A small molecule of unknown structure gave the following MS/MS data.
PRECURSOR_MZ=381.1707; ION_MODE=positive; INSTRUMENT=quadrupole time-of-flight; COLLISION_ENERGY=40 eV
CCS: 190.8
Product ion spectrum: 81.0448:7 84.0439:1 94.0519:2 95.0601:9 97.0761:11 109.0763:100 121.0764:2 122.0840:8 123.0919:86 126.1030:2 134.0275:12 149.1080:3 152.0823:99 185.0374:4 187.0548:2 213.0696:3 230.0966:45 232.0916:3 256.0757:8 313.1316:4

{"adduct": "[M+H]+", "formula": "C16H24N6O3S", "smiles": "CCn1cc(C2CS(=O)(=O)CCN2C(=O)NCCCn2cccn2)cn1", "name": "3-(1-ethyl-1H-pyrazol-4-yl)-1,1-dioxo-N-[3-(1H-pyrazol-1-yl)propyl]-1lambda6-thiomorpholine-4-carboxamide"}
